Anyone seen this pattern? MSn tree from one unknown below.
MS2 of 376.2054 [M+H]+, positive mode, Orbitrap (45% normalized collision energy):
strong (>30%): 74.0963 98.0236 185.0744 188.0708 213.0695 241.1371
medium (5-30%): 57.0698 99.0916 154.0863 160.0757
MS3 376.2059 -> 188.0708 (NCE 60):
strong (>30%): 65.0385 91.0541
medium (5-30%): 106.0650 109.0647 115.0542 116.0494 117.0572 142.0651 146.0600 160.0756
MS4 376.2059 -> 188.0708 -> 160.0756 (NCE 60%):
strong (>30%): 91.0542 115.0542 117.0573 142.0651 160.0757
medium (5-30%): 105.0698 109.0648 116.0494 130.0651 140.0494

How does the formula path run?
C20H30N3O2S+ -(C9H20N2S)-> C11H10NO2+ -(CO)-> C10H10NO+
1. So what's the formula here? C20H29N3O2S
2. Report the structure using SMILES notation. CCCCN=C1SC(CC(=O)Nc2cccc(C)c2)C(=O)N1CCCC
